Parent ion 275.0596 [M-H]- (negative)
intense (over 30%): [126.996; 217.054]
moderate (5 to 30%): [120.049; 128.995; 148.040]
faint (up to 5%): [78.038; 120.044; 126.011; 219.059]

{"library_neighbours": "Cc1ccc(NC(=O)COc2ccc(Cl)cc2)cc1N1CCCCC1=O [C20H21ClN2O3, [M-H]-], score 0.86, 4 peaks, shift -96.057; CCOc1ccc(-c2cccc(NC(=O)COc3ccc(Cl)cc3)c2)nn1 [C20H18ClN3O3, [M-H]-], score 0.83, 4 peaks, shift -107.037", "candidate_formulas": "C14H13ClN2O2 (+1.2 ppm), C13H13N2O3P (+1.8 ppm), C6H17ClN4O4S (+3.5 ppm), C12H9FN4O3 (+3.7 ppm), C9H14Cl2N6 (+4.3 ppm); 46 CHNOPSFCl formulas within 10 ppm", "formula": "C14H13ClN2O2", "precursor_ion": "C14H12ClN2O2-", "fragments": "148.040 C8H6NO2-; 126.996 C6H4ClO-", "smiles": "O=C(COc1ccc(Cl)cc1)NCc1cccnc1", "instrument": "Bruker timsTOF Pro 2", "collision_energy": "20 eV", "ccs": "162.5"}
